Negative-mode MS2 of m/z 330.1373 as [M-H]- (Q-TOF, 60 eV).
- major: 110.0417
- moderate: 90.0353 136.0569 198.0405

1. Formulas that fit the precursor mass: C16H18FN5O2 (+0.4 ppm), C8H20ClF2N9O (-0.5 ppm), C14H23FN3O3P (-4.6 ppm), C11H24F2N3O4P (-8.1 ppm); 42 CHNOPSFCl formulas within 10 ppm
2. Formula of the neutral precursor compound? C16H18FN5O2
3. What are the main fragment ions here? 136.0569 C8H7FN-, 110.0417 C6H5FN-, 90.0353 C6H4N-
4. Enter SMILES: CC(=O)NCc1cn(C2CCCN(c3cccc(F)c3)C2=O)nn1
